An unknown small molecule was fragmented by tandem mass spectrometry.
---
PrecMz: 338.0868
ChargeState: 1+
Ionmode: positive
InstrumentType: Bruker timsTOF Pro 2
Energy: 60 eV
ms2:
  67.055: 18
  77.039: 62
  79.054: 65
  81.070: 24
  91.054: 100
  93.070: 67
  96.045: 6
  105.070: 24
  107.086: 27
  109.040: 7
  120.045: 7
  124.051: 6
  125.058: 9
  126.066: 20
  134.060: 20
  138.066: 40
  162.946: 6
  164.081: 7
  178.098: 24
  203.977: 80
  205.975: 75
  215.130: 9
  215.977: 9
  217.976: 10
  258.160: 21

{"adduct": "[M+H]+", "neutral_mass": "337.0790", "precursor_ion": "C15H21BrN3O+", "fragments": "203.977 C5H7BrN3O+, 93.070 C7H9+, 79.054 C6H7+", "formula": "C15H20BrN3O", "rdbe": "7", "groups": "aniline nitrogen, aryl bromide", "smiles": "Cn1ncc(N2CC3CC4CC(C3)CC2C4)c(Br)c1=O"}
